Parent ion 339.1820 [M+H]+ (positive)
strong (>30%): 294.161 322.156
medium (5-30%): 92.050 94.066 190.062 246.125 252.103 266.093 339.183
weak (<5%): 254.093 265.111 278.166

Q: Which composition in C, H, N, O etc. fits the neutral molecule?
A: C19H22N4O2
Q: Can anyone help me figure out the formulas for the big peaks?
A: 322.156 C19H20N3O2+; 294.161 C18H20N3O+; 246.125 C13H16N3O2+; 190.062 C9H8N3O2+; 94.066 C6H8N+
Q: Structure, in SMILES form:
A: Cc1cccc(C(=O)Nc2ccc(C(N)=O)c(N3CCCCC3)c2)n1
Q: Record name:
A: N-[4-carbamoyl-3-(piperidin-1-yl)phenyl]-6-methylpyridine-2-carboxamide
Q: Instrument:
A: Bruker timsTOF Pro 2
Q: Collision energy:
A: 40 eV
Q: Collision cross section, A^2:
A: 190.7
